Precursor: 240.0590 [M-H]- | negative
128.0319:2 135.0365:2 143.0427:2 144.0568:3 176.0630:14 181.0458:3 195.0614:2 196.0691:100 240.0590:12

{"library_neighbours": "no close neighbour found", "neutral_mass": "241.0663", "formula": "C10H9F2N3O2", "fragments": "196.0691 C9H8F2N3-; 176.0630 C9H7FN3-; 144.0568 C8H6N3-", "neutral_losses": "CO2 (carbon dioxide) to 196.0691", "groups": "carboxylic acid; pyridine; pyrazole", "smiles": "Cc1nn(CC(=O)O)c2nc(C(F)F)ccc12", "instrument": "Orbitrap ID-X", "collision_energy": "NCE 15%"}
